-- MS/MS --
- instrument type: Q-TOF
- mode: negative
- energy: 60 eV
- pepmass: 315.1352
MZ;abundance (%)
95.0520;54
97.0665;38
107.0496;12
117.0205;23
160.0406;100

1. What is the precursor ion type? [M-H]-
2. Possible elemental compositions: C17H20N2O4 (+0.5 ppm), C12H21ClN6O2 (+3.2 ppm), C13H16N8O2 (+9.0 ppm); 47 CHNOPSFCl formulas within 10 ppm
3. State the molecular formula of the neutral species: C17H20N2O4
4. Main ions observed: 160.0406 C9H6NO2-, 107.0496 C7H7O-, 97.0665 C6H9O-, 95.0520 C6H7O-
5. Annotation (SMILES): CN1C(=O)c2ccc(C(=O)NCC3CCCCC3O)cc2C1=O
6. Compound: N-[(2-hydroxycyclohexyl)methyl]-2-methyl-1,3-dioxo-2,3-dihydro-1H-isoindole-5-carboxamide
